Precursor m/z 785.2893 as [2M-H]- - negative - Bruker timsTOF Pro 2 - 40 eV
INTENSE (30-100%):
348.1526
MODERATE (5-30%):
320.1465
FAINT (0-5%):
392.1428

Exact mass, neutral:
393.1489
Proposed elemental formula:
C22H20FN3O3
Can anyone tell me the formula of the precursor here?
C44H39F2N6O6-
RDBE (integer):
14
Structural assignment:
O=C(c1c[nH]nc1-c1ccc(F)cc1)N1CCC(C(=O)O)(c2ccccc2)CC1
